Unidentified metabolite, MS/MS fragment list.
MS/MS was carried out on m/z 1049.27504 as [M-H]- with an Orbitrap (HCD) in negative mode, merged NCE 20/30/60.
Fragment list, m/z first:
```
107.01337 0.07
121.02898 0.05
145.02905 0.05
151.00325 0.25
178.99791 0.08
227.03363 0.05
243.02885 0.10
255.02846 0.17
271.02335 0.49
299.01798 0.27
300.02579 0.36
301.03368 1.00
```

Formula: C47H54O27
Name: Camelliquercetiside A
Smiles: CC1OC(OCC2OC(Oc3c(-c4ccc(O)c(O)c4)oc4cc(O)cc(O)c4c3=O)C(OC(=O)C=Cc3ccc(O)cc3)C(OC3OCC(O)C(O)C3O)C2O)C(O)C(OC2OC(CO)C(O)C(O)C2O)C1O
